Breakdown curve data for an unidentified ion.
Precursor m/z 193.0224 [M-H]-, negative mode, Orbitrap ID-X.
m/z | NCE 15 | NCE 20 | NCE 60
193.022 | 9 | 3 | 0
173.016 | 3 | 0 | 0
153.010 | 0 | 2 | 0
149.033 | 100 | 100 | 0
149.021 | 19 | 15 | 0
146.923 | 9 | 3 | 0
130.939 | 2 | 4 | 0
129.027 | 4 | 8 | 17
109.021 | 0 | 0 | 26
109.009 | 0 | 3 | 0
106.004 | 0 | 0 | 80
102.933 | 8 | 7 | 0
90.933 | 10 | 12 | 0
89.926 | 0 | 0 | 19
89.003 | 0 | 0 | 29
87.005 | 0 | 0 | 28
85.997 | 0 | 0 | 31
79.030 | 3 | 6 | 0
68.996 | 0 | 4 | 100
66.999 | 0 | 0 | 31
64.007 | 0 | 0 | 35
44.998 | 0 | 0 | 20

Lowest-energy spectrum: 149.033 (C5H4F3N2-) on top. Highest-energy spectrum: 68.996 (CF3-) on top.
1. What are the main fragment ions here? 149.033 C5H4F3N2-; 129.027 C5H3F2N2-; 109.021 C5H2FN2-; 68.996 CF3-; 64.007 C3N2-; 44.998 CHO2-
2. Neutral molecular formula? C6H5F3N2O2
3. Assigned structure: Cn1ncc(C(=O)O)c1C(F)(F)F
